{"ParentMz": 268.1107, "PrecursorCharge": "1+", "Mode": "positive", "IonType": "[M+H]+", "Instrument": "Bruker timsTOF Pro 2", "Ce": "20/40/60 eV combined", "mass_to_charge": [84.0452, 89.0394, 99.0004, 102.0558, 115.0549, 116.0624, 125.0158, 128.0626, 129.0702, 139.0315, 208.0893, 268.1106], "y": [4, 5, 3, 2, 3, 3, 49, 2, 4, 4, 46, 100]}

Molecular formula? C14H18ClNO2. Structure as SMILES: O=C(O)CCN1CCCC1Cc1ccccc1Cl.
